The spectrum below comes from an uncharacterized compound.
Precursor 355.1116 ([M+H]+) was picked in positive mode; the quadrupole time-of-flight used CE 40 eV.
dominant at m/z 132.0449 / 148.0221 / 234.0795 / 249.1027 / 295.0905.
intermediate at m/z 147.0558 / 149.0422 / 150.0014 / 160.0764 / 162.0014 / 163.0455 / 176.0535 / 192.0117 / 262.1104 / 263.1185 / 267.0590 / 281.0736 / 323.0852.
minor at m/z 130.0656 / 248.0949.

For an [M+H]+ ion, the uncharged species has mass 355.1116 - 1.0073 = 354.1043 Da.
Considering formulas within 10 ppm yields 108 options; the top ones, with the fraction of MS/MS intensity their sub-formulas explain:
C10H20FN6O3PS +1.1 ppm, 86%
C19H18N2O3S +1.4 ppm, 100%
C16H19FN2O4S -1.8 ppm, 87%
C9H16F2N8O3S +2.6 ppm, 94%
The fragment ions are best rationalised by C19H18N2O3S (delta +1.4 ppm, RDBE 12).
Peak-by-peak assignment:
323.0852 C18H15N2O2S+, loss of methanol (CH4O)
295.0905 C17H15N2OS+, loss of C2H4O2
281.0736 C16H13N2OS+, loss of C3H6O2 (methyl acetate or propionic acid)
267.0590 C15H11N2OS+, loss of C4H8O2
249.1027 C16H13N2O+, loss of C3H6O2S
248.0949 C16H12N2O+, loss of C3H7O2S
234.0795 C15H10N2O+, loss of C4H9O2S
162.0014 C8H4NOS+, loss of C11H15NO2
147.0558 C8H7N2O+, loss of C11H12O2S
Here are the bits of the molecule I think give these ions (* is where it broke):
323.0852 *C(=O)CSc1nc2ccccc2c(=O)n1-c1cc(C)ccc1C
295.0905 *CSc1nc2ccccc2c(=O)n1-c1cc(C)ccc1C
281.0736 *Sc1nc2ccccc2c(=O)n1-c1cc(C)ccc1C
249.1027 *c1nc2ccccc2c(=O)n1-c1cc(C)ccc1C
Best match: methyl 2-{[3-(2,5-dimethylphenyl)-4-oxo-3,4-dihydroquinazolin-2-yl]sulfanyl}acetate (C19H18N2O3S), SMILES c1(C)ccc(C)cc1-n1c(SCC(=O)OC)nc2ccccc2c1=O
